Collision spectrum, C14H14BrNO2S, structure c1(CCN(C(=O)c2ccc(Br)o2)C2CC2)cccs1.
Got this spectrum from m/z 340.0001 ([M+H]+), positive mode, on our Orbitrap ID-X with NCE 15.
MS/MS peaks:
```text
> 111.0261;30
> 151.0574;100
> 172.9232;21
> 189.9496;23
> 229.9810;23
> 241.9810;6
> 282.9423;4
> 339.9996;19
```
